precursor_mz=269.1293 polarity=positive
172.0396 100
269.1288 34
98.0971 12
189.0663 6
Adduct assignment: [M+H-H2O]+. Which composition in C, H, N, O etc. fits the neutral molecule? C16H18N2O3. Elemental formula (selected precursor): C16H17N2O2+. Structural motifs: amide, alcohol, benzene ring, pyridine. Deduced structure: O=C(NCC1(O)CCCC1)c1c[nH]c(=O)c2ccccc12. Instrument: Bruker timsTOF Pro 2. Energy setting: 20 eV. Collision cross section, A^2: 168.4.
